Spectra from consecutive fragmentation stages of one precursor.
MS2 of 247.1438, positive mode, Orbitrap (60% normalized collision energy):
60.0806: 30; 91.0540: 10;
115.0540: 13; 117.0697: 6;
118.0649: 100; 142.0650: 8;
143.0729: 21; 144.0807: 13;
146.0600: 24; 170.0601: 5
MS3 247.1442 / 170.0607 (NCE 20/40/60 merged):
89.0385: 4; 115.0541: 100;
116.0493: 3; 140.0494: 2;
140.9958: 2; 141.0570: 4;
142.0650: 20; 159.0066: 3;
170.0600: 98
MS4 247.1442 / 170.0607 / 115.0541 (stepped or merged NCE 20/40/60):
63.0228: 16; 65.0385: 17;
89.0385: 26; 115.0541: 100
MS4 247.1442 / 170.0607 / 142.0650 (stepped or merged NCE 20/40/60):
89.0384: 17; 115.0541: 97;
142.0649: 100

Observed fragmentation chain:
C14H19N2O2+, minus C3H11NO gives C11H8NO+, minus C2HNO gives C9H7+
C14H19N2O2+, minus C3H11NO gives C11H8NO+, minus CO gives C10H8N+
ADDUCT: [M]+
FORMULA: C14H19N2O2+
NP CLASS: Alkaloids / Tryptophan alkaloids
SMILES: C[N+](C)(C)C(Cc1c[nH]c2ccccc12)C(=O)O
NAME: Hypaphorine
